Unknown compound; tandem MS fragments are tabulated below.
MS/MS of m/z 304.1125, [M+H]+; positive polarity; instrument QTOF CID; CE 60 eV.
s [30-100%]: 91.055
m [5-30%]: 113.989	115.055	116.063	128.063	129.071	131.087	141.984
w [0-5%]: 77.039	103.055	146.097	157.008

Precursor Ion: C15H18N3O2S+
Fragments: 131.087 C10H11+, 116.063 C9H8+, 115.055 C9H7+, 113.989 C3H2N2OS+, 91.055 C7H7+
Diagnostic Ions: 91.055 = benzyl/tropylium; 77.039 = phenyl
Formula: C15H17N3O2S
Rdbe: 9
Groups: methoxy; urea; benzene ring; pyrrolidine; thiazole
Smiles: COc1cnc(NC(=O)N2CCC(c3ccccc3)C2)s1
